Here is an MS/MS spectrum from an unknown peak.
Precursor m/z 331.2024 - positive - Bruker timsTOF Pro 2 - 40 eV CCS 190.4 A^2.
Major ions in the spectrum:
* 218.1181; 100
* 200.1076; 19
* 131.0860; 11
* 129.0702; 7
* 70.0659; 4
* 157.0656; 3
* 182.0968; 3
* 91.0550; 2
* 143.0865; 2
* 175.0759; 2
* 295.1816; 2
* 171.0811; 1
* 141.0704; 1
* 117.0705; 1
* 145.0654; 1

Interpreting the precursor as [M+H]+ gives M = 331.2024 - 1.0073, i.e. 330.1951 Da.
There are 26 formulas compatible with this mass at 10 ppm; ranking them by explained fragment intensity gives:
C19H26N2O3 +2.4 ppm, 94%
C9H24F2N8O3 +3.6 ppm, 90%
C10H28FN6O3P +2.0 ppm, 86%
C12H23FN8O2 +7.0 ppm, 84%
C14H27ClN6O +5.0 ppm, 63%
Going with C19H26N2O3 here - most fragments fit it, +2.4 ppm off, RDBE 8.
Product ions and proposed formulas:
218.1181 C13H16NO2+, loss of C6H11NO
200.1076 C13H14NO+, loss of C6H13NO2
182.0968 C13H12N+, loss of C6H15NO3
157.0656 C11H9O+, loss of C8H18N2O2
131.0860 C10H11+, loss of C9H16N2O3
129.0702 C10H9+, loss of C9H18N2O3
70.0659 C4H8N+, loss of C15H19NO3
The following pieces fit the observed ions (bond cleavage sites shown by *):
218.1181 *CN1CCC(c2ccccc2C(=O)O)CC1
Record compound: 2-(1-{[(cyclobutylmethyl)carbamoyl]methyl}piperidin-4-yl)benzoic acid [C19H26N2O3] O=C(CN1CCC(c2ccccc2C(=O)O)CC1)NCC1CCC1
